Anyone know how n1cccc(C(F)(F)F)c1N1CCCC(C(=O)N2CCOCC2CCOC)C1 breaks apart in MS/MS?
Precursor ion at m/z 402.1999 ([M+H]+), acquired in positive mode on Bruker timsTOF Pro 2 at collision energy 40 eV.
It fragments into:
+++, above 30% of base peak: m/z 229.095 [C11H12F3N2+], 237.084 [C12H11F2N2O+], 257.090 [C12H12F3N2O+]
++, 5-30%: m/z 164.032, 175.048 [C7H6F3N2+], 201.064 [C9H8F3N2+]
Ion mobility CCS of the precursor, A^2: 187.1
